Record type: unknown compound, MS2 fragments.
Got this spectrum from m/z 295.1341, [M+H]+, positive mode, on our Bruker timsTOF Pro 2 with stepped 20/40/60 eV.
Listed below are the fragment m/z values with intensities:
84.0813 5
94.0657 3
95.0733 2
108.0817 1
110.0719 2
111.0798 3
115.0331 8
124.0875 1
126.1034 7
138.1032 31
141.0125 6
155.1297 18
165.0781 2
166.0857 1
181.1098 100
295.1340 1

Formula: C12H18N6OS
Smiles: Cc1csc(NC(=O)NCc2nnc(C(C)C)n2C)n1
